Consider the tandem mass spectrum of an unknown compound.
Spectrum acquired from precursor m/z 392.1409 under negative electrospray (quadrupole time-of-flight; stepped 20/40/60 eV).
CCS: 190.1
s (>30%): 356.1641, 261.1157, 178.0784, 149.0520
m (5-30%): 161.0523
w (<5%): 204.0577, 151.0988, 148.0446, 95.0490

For [M+Cl]- the neutral molecule weighs 392.1409 - 34.9694 = 357.1715.
Formula: C17H20FN7O, +0.5 ppm, RDBE 11 (one of 54 candidates at 10 ppm).
Main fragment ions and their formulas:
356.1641 C17H19FN7O-, loss of hydrogen chloride (ClH)
261.1157 C13H14FN4O-, loss of C4H6ClN3
204.0577 C10H7FN3O-, loss of C7H13ClN4
178.0784 C9H9FN3-, loss of C8H11ClN4O
161.0523 C9H6FN2-, loss of C8H14ClN5O
149.0520 C8H6FN2-, loss of C9H14ClN5O
These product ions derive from Cc1nnc2n1CC(C(=O)NCCc1nc3cc(F)ccc3[nH]1)N(C)C2, molecular formula C17H20FN7O.
